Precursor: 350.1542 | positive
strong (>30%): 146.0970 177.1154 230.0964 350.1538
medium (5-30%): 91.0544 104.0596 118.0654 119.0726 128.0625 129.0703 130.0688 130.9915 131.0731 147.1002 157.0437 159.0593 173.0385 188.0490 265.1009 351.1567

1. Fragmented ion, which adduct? [M+H]+
2. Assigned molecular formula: C17H23N3O3S
3. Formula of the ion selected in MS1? C17H24N3O3S+
4. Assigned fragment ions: 188.0490 C6H10N3O2S+; 177.1154 C11H15NO+; 157.0437 C6H9N2OS+; 146.0970 C10H12N+; 130.9915 C3H3N2O2S+; 129.0703 C10H9+; 118.0654 C8H8N+; 91.0544 C7H7+
5. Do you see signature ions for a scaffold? 91.0544 = benzyl/tropylium
6. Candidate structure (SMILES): CC1COC(c2ccccc2)CN1S(=O)(=O)c1cn(C(C)C)cn1
7. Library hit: 5-methyl-2-phenyl-4-{[1-(propan-2-yl)-1H-imidazol-4-yl]sulfonyl}morpholine
8. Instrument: Bruker timsTOF Pro 2
9. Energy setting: 20/40/60 eV combined
10. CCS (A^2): 174.9
